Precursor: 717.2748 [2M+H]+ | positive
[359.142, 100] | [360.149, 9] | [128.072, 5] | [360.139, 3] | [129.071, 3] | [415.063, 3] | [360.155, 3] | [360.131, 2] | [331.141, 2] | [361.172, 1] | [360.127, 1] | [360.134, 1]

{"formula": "C16H20F2N2O5", "fragments": "128.072 C6H10NO2+", "groups": "carboxylic acid; amide; tertiary amine; benzene ring; morpholine; aryl fluoride", "smiles": "CN(CC(=O)O)CC1CN(C(=O)COc2ccc(F)cc2F)CCO1", "instrument": "Bruker timsTOF Pro 2", "collision_energy": "40 eV", "ccs": "242.7"}
